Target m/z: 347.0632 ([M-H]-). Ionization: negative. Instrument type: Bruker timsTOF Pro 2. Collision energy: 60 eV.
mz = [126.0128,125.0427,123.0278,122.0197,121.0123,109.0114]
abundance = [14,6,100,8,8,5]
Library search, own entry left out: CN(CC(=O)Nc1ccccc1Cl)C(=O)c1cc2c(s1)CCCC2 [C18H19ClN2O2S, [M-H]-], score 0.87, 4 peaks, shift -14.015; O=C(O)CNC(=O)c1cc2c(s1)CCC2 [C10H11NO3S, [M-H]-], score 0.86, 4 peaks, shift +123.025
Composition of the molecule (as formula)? C17H17ClN2O2S
Identify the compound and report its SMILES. CN(CC(=O)Nc1cccc(Cl)c1)C(=O)c1cc2c(s1)CCC2
Which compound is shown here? N-(3-chlorophenyl)-2-(1-{4H,5H,6H-cyclopenta[b]thiophen-2-yl}-N-methylformamido)acetamide
